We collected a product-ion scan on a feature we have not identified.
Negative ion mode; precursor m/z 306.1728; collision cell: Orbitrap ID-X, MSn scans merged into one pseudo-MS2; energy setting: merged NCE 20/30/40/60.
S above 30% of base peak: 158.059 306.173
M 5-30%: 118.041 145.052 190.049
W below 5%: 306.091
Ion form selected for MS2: [M-H]-. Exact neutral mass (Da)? 307.1797. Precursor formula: C18H20N5-. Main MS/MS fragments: 158.059 C8H6N4-, 145.052 C7H5N4-. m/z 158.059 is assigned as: C8H6N4-. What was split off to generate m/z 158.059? C10H14N. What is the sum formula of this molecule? C18H21N5. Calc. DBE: 11. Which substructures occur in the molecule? tertiary amine, benzene ring, pyridine, pyrimidine. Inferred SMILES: c1cc(C)ccc1C(CNc1ncnc2ncccc12)N(C)C.
